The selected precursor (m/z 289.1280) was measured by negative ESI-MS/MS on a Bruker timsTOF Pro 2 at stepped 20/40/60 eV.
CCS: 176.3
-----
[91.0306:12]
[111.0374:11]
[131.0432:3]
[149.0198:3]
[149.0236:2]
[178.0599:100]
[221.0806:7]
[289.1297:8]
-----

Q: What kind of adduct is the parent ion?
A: [M-H]-
Q: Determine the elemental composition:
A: C12H17F3N4O
Q: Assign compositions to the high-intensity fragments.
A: 178.0599 C6H7F3N3-; 91.0306 C5H3N2-
Q: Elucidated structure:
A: CCn1ncc(NC(=O)NC(C)C2CC2)c1C(F)(F)F
